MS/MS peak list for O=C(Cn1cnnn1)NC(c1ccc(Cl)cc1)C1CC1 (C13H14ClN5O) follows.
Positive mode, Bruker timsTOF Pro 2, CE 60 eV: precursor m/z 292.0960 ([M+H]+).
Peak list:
> 30 %: 115.0547 / 129.0706 / 125.0163 / 128.0626
5–30 %: 89.0391 / 98.9999 / 127.0535
≤ 5 %: 102.0479 / 101.0389
CCS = 177.2
